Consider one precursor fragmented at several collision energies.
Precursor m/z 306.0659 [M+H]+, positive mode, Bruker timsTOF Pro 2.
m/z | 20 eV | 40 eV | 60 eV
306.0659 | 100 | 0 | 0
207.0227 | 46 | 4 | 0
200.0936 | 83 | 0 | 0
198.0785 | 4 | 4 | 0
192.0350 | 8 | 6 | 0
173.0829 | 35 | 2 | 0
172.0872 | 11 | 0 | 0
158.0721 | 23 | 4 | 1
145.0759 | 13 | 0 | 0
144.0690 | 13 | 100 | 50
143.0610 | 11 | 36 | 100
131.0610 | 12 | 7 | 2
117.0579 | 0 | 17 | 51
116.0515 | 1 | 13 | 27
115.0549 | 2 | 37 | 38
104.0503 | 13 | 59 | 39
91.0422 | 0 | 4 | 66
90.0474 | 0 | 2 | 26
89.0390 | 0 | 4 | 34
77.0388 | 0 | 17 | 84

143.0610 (C9H7N2+) becomes the base peak at high energy, while 306.0659 (C12H12N5O3S+) holds that role at low energy.
FRAGMENTS: 207.0227 C9H7N2O2S+, 145.0759 C9H9N2+, 144.0690 C9H8N2+, 143.0610 C9H7N2+, 77.0388 C6H5+
FORMULA: C12H11N5O3S
SMILES: Cc1nc(NS(=O)(=O)c2cnn(-c3ccccc3)c2)no1
